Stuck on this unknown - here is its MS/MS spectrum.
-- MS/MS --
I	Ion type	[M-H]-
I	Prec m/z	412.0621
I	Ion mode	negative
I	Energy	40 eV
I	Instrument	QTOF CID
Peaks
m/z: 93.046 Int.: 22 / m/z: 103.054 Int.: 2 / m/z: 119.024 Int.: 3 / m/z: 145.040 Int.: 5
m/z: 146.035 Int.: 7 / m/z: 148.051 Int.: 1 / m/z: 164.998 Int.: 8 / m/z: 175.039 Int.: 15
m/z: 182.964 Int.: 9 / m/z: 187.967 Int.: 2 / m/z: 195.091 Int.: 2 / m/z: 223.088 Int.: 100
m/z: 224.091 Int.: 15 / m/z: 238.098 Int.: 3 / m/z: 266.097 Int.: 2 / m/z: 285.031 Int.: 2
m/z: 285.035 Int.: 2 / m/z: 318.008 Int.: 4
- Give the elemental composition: C21H17Cl2N3O2
- Give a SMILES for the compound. O=C(NC(Cc1ccccc1)C(=O)Nc1cccnc1)c1ccc(Cl)cc1Cl
